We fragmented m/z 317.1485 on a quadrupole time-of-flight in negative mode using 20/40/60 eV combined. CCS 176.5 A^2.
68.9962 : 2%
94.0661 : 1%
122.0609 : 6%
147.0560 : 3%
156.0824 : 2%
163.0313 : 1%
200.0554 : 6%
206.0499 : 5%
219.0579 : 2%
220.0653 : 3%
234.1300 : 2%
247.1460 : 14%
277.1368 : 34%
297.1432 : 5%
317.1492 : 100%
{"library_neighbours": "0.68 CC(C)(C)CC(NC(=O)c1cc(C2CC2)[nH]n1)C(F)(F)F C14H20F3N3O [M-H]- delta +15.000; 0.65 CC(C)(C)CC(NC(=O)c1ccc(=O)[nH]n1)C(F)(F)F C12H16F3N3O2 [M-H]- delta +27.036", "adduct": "[M-H]-", "formula": "C15H21F3N2O2", "fragments": "297.1432 C15H19F2N2O2-; 277.1368 C15H18FN2O2-; 247.1460 C14H19N2O2-; 220.0653 C11H9FN2O2-; 206.0499 C10H7FN2O2-; 147.0560 C8H7N2O-; 122.0609 C7H8NO-", "smiles": "CCc1cc(C(=O)NC(CC(C)(C)C)C(F)(F)F)cc(=O)[nH]1", "name": "6-ethyl-2-oxo-N-(1,1,1-trifluoro-4,4-dimethylpentan-2-yl)-1,2-dihydropyridine-4-carboxamide"}
